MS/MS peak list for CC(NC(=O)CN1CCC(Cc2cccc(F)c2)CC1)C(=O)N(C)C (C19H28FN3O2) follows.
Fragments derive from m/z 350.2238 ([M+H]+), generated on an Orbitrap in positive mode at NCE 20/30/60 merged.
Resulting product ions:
mz 44.0496 | y 0.08
mz 70.0652 | y 0.16
mz 96.0809 | y 0.17
mz 109.0450 | y 0.14
mz 206.1341 | y 1.00
mz 277.1714 | y 0.25
mz 305.1661 | y 0.06
mz 350.2234 | y 0.17
